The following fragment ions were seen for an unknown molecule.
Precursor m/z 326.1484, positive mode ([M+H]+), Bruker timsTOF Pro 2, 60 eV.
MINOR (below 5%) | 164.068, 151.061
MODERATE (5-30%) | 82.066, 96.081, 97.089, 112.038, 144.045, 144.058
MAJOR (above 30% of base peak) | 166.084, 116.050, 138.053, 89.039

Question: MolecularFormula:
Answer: C16H18F3N3O
Question: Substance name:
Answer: 3-(cyanomethyl)-N-[1-methyl-6-(trifluoromethyl)piperidin-3-yl]benzamide
Question: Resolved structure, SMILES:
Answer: CN1CC(NC(=O)c2cccc(CC#N)c2)CCC1C(F)(F)F
